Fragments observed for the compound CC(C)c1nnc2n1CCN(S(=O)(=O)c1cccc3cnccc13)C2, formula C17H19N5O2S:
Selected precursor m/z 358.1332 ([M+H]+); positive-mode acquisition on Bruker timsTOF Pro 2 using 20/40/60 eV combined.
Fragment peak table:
>30%:
358.1343 [C17H20N5O2S+] / 138.1009 [C7H12N3+]
5-30%:
165.1139 [C8H13N4+] / 139.1101 / 111.0797 / 124.0873 [C6H10N3+] / 151.0982 [C7H11N4+]
<5%:
125.0950 / 123.0757 / 122.0721 [C6H8N3+] / 137.0893
Ion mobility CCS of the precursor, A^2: 184.5
